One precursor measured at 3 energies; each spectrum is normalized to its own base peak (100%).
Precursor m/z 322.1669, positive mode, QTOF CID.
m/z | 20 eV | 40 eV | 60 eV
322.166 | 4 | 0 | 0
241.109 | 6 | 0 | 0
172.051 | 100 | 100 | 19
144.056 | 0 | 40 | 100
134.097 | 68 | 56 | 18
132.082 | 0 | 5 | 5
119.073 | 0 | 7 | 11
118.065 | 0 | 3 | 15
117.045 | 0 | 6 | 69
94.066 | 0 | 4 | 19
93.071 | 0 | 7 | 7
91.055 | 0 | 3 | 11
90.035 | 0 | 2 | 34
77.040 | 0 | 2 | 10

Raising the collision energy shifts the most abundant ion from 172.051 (C9H6N3O+) to 144.056 (C8H6N3+).
{"adduct": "[M+H]+", "formula": "C18H19N5O", "smiles": "c1(C(=O)N2CCCC2c2cccn2C)ccc(-c2ncn[nH]2)cc1", "name": "5-{4-[2-(1-methyl-1H-pyrrol-2-yl)pyrrolidine-1-carbonyl]phenyl}-1H-1,2,4-triazole"}
